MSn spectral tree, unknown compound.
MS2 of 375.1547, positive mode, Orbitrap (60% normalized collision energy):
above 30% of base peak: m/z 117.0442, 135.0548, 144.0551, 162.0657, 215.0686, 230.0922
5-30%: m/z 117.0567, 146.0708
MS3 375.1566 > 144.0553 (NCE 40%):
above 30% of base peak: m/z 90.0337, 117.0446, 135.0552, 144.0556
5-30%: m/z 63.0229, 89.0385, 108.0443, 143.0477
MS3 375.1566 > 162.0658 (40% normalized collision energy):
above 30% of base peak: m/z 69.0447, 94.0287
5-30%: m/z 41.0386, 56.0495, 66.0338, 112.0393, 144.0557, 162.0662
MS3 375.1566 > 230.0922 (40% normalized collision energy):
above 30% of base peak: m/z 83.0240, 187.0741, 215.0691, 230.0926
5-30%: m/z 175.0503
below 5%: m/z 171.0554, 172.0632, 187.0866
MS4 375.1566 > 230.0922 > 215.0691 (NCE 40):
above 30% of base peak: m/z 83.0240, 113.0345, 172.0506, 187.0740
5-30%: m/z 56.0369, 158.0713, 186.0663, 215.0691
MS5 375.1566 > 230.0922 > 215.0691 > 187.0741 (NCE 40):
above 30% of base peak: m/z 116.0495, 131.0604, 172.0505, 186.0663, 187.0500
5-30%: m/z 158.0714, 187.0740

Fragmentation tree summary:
C20H19N6O2+ -(C12H13N3O2)-> C8H6N3+
C20H19N6O2+ -(C8H7N3)-> C12H12N3O2+ -(CH3)-> C11H9N3O2+ -(CO)-> C10H9N3O+
1. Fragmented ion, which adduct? [M+H]+
2. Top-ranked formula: C20H18N6O2
3. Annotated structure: COc1cccc(-c2cc(NC(=O)c3cccc(-n4cccn4)n3)n(C)n2)c1
